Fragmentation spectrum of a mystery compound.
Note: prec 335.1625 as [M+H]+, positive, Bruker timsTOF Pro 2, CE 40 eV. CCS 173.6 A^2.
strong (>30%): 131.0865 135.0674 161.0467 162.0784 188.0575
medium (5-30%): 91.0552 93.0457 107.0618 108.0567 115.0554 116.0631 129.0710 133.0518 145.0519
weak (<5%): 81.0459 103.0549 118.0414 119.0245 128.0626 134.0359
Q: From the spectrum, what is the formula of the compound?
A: C18H18N6O
Q: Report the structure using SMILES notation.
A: C(=O)(NCc1ccc(C2CC2)cc1)Nc1cccnc1-n1cncn1
